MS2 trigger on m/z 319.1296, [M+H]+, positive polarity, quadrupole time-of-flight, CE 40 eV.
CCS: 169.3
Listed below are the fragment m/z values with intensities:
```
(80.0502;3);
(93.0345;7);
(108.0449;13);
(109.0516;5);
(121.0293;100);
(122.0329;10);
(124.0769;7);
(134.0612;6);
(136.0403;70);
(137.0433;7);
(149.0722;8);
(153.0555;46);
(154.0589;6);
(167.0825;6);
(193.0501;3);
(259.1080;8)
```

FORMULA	C16H18N2O5
SMILES	COC(=O)c1cc(CN(C)C(=O)c2ccc(O)nc2C)oc1C
